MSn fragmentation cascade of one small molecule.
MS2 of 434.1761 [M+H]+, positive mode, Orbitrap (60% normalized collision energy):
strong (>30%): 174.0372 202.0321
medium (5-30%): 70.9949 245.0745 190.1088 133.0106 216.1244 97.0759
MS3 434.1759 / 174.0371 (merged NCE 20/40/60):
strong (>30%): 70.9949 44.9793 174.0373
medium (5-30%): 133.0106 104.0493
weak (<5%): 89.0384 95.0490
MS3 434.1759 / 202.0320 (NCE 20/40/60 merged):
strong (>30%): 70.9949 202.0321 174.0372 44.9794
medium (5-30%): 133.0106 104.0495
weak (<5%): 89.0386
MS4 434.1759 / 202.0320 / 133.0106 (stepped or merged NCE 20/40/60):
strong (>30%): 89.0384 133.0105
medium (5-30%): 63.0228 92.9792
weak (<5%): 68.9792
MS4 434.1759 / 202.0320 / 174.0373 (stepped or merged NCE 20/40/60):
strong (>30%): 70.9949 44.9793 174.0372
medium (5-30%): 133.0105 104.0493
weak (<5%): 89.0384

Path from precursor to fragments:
C22H24N7OS+, minus C12H16N6O gives C10H8NS+
C22H24N7OS+, minus C11H16N6 gives C11H8NOS+, minus CO gives C10H8NS+
Q: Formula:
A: C22H23N7OS
Q: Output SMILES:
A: Cc1cc(C)n(-c2cc(NCCNC(=O)c3sc(-c4ccccc4)nc3C)ncn2)n1
